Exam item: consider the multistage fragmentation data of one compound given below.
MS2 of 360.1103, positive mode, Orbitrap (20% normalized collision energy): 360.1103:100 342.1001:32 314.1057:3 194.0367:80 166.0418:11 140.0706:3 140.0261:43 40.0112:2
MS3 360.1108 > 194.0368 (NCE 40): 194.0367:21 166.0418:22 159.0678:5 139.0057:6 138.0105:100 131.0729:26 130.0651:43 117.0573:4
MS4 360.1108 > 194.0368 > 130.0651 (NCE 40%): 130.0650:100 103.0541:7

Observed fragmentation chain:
C18H19ClN3O3+ -(C8H10N2O2)-> C10H9ClNO+ -(CHClO)-> C9H8N+
Question: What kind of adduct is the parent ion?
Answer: [M+H]+
Question: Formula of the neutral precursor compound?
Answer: C18H18ClN3O3
Question: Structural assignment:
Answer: O=C(NC1CCN(c2ccccc2Cl)C1=O)c1onc2c1CCCC2
